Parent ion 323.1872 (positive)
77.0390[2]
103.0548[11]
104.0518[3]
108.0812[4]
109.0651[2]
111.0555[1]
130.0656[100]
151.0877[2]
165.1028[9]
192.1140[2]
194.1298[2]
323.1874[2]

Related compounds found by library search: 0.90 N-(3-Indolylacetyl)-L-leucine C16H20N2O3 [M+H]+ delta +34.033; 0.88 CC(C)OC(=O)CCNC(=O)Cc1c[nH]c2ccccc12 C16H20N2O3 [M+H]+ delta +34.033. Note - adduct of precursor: [M+H]+. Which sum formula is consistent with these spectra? C19H22N4O. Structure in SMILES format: C(c1ccc(C#N)cc1C)N1CC2CCCC2(c2nnc(C)o2)C1. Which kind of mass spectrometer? Bruker timsTOF Pro 2. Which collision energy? 40 eV. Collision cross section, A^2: 183.1.
